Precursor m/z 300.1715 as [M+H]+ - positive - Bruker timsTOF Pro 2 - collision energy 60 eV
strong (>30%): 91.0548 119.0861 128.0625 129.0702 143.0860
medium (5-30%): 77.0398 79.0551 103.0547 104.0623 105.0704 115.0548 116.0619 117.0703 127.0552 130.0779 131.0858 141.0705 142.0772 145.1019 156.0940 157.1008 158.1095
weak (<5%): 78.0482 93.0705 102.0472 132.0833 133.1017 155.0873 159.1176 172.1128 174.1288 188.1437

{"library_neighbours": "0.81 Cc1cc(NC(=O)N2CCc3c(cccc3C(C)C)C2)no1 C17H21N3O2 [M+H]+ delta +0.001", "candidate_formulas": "C10H21N9S (+0.5 ppm), C17H21N3O2 (+2.8 ppm), C13H27ClFNO3 (-7.1 ppm), C10H18FN9O (+8.0 ppm), C14H25N3O2S (-8.4 ppm); 21 CHNOPSFCl formulas within 10 ppm", "formula": "C17H21N3O2", "precursor_ion": "C17H22N3O2+", "diagnostic_ions": "91.0548 = benzyl/tropylium", "smiles": "Cc1cc(C)cc(C2CCN(C(=O)c3noc(C)n3)CC2)c1"}
